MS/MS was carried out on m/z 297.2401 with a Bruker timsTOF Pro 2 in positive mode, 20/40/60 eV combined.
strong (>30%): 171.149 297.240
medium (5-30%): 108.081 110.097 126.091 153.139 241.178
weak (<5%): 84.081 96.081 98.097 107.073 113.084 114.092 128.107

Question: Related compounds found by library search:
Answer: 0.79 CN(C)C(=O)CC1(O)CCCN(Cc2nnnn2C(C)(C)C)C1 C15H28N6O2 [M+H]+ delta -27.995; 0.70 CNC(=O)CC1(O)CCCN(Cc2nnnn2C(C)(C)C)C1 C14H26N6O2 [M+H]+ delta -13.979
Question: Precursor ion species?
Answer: [M+H]+
Question: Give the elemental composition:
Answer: C14H28N6O
Question: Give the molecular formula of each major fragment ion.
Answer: 241.178 C10H21N6O+, 171.149 C9H19N2O+, 153.139 C9H17N2+, 128.107 C7H14NO+, 126.091 C7H12NO+, 110.097 C7H12N+, 108.081 C7H10N+, 107.073 C7H9N+
Question: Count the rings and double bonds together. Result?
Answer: 4
Question: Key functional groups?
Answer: alcohol, tertiary amine, piperidine
Question: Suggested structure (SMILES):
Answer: CN(C)CC1(O)CCCN(Cc2nnnn2C(C)(C)C)C1
